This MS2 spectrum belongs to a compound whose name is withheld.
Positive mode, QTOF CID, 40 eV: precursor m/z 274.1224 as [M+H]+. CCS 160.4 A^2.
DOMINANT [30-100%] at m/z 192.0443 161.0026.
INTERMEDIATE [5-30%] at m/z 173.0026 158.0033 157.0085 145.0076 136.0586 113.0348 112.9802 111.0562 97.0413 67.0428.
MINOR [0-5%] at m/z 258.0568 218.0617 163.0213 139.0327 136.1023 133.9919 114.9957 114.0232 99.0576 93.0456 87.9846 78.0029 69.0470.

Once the [M+H]+ adduct is accounted for, M = 274.1224 - 1.0073 = 273.1151 Da.
Exam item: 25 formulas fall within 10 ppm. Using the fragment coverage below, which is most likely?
C11H16F5NO -0.3 ppm, 70%
C11H19N3O3S +1.5 ppm, 88%
C11H17ClFN5 -1.9 ppm, 77%
C8H17F2N3O5 +5.5 ppm, 79%
No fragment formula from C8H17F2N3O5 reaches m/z 112.9802, yet C11H19N3O3S explains it as C3HN2OS+.
The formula C11H19N3O3S best accounts for the observed fragments, at +1.5 ppm and RDBE 4.
How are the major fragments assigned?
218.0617 C7H12N3O3S+, loss of C4H8
192.0443 C5H10N3O3S+, loss of C6H10
173.0026 C5H5N2O3S+, loss of C6H15N
161.0026 C4H5N2O3S+, loss of C7H15N
158.0033 C4H4N3O2S+, loss of C7H16O
157.0085 C5H5N2O2S+, loss of C6H15NO
145.0076 C4H5N2O2S+, loss of C7H15NO
112.9802 C3HN2OS+, loss of C8H19NO2
78.0029 CH4NOS+, loss of C10H16N2O2
All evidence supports C11H19N3O3S with the connectivity Cc1onc(N)c1S(=O)(=O)N(C)C(C)C1(C)CC1.
